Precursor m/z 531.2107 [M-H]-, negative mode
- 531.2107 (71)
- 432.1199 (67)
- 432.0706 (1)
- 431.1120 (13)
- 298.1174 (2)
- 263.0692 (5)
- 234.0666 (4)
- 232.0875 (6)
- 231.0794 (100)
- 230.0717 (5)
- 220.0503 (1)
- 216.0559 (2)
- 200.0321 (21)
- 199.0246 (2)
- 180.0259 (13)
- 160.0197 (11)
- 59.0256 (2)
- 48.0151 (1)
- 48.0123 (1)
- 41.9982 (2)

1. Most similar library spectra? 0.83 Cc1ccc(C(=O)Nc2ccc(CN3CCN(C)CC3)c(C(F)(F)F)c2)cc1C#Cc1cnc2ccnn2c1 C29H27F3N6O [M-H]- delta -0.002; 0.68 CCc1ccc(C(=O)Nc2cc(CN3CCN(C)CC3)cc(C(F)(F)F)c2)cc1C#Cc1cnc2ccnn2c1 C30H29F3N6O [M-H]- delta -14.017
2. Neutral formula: C29H27F3N6O
3. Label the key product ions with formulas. 431.1120 C24H14F3N4O-; 263.0692 C15H10F3O-; 232.0875 C15H10N3-; 230.0717 C15H8N3-
4. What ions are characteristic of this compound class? 41.9982 = cyanate
5. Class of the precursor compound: Anilides
6. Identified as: Ponatinib
7. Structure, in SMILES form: Cc1ccc(C(=O)Nc2ccc(CN3CCN(C)CC3)c(C(F)(F)F)c2)cc1C#Cc1cnc2cccnn12
8. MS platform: Orbitrap ID-X
9. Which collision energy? NCE 20/45/60 merged
